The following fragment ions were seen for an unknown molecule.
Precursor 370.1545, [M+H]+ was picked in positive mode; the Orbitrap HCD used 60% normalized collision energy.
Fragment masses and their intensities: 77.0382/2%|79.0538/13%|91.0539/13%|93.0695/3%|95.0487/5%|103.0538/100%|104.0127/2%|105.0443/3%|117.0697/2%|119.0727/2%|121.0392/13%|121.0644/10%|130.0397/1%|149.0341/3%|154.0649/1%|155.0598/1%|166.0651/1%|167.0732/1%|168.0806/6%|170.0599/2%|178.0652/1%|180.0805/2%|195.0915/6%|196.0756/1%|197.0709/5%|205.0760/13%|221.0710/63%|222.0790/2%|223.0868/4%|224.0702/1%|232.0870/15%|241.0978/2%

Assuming [M+H]+, what neutral mass results? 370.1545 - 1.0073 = 369.1472 Da.
5 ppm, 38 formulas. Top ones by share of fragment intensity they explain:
C13H17F2N9O2 -0.3 ppm, 100%
C23H19N3O2 -1.4 ppm, 100%
C14H21FN7O2P -1.7 ppm, 100%
C16H16FN9O +2.8 ppm, 98%
C20H20FN3O3 -4.5 ppm, 100%
Tie-break: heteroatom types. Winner C23H19N3O2 (-1.4 ppm, RDBE 16); runner-up C13H17F2N9O2 needs more element kinds.
Fragment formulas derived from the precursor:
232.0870 C15H10N3+, loss of C8H10O2
221.0710 C14H9N2O+, loss of C9H11NO
205.0760 C14H9N2+, loss of C9H11NO2
195.0915 C13H11N2+, loss of C10H9NO2
121.0644 C8H9O+, loss of C15H11N3O
121.0392 C6H5N2O+, loss of C17H15NO
103.0538 C8H7+, loss of C15H13N3O2
91.0539 C7H7+, loss of C16H13N3O2; benzyl/tropylium
79.0538 C6H7+, loss of C17H13N3O2
Note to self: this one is c1ccc(C2COC(c3cccc(C4=NC(c5ccccc5)CO4)n3)=N2)cc1, C23H19N3O2.
